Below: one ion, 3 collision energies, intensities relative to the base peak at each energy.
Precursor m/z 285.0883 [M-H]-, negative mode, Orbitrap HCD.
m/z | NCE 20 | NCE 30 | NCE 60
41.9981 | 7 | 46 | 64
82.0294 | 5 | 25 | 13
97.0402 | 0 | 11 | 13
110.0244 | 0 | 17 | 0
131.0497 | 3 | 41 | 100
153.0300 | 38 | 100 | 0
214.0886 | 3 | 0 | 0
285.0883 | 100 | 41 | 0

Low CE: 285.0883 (C15H13N2O4-) most intense. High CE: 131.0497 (C9H7O-) most intense.
fragments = 153.0300 C6H5N2O3-; 131.0497 C9H7O-; 110.0244 C5H4NO2-; 97.0402 C4H5N2O-; 82.0294 C4H4NO-; 41.9981 CNO-
formula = C15H14N2O4
smiles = Cc1ccc2oc(C(=O)NC3CCC(=O)NC3=O)cc2c1
